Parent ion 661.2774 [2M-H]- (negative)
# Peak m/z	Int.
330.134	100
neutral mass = 331.1420
formula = C18H21NO5
fragments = 330.134 C18H20NO5-
instrument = Bruker timsTOF Pro 2
collision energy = 20 eV
ccs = 242.5
